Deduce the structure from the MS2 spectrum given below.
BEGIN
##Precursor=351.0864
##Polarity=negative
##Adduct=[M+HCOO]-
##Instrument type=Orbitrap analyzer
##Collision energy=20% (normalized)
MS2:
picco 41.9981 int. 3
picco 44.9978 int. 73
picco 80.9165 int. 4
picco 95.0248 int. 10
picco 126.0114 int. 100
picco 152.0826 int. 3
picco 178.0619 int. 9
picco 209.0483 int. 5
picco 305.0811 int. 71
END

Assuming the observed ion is [M+HCOO]-, M is 351.0864 - 44.9982 = 306.0882 Da.
Mass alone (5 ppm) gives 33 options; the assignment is C14H15ClN4O2, error -0.5 ppm, RDBE 9.
Product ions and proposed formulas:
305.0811 C14H14ClN4O2-, loss of formic acid from the adduct (CH2O2)
209.0483 C10H10ClN2O-, loss of C5H6N2O3
178.0619 C8H8N3O2-, loss of C7H8ClNO2
126.0114 C6H5ClN-, loss of C9H11N3O4
95.0248 C4H3N2O-, loss of C11H13ClN2O3
With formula C14H15ClN4O2, the structure that explains the spectrum is O=C(NCCCn1ncccc1=O)Nc1ccc(Cl)cc1.
